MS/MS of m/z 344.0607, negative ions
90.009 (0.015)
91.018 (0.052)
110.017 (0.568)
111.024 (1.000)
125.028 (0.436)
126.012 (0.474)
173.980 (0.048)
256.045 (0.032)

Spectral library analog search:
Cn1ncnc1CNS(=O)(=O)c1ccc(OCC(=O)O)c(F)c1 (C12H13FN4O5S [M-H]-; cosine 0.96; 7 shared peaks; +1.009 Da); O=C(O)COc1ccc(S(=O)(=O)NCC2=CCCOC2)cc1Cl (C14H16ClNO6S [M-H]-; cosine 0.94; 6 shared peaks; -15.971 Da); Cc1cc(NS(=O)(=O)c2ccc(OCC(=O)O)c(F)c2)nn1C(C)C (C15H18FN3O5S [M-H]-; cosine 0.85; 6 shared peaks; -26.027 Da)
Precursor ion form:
[M-H]-
Neutral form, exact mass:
345.0682
Molecular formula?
C14H16FNO6S
Fragmentation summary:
256.045 C11H11FNO3S-, 91.018 C6H3O-
To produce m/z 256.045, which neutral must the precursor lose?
C3H4O3
Can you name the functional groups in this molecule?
carboxylic acid; sulfonamide; benzene ring; aryl fluoride
Which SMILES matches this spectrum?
O=C(O)COc1ccc(S(=O)(=O)NCC2=CCCOC2)cc1F
Instrument:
Bruker timsTOF Pro 2
Which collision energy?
60 eV
CCS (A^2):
181.3
